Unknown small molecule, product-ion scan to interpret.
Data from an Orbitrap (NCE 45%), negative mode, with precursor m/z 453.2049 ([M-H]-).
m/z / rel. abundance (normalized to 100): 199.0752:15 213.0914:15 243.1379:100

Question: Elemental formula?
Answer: C30H30O4
Question: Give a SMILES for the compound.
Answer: Cc1c(OCc2cccc(-c3ccc(C(=O)O)cc3)c2)cc2c(c1C)C(=O)C(C1CCCC1)C2
Question: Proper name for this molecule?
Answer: Biphenylindanone A
